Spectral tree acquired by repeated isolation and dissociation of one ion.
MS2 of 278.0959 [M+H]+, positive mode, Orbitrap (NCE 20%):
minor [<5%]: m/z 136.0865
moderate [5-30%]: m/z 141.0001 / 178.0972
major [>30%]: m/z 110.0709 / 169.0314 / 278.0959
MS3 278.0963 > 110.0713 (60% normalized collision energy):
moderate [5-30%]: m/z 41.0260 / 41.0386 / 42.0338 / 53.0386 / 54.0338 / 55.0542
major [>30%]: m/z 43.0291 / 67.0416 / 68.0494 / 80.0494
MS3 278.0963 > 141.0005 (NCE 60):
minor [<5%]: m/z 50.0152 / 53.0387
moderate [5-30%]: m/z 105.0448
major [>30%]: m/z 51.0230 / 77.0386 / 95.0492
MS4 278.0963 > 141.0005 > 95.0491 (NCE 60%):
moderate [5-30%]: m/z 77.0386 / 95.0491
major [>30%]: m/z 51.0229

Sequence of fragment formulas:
C13H16N3O2S+ -(C8H8O2S)-> C5H8N3+
C13H16N3O2S+ -(C7H11N3)-> C6H5O2S+
Anyone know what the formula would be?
C13H15N3O2S
Structure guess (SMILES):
O=S(=O)(CCn1cc(C2CC2)nn1)c1ccccc1
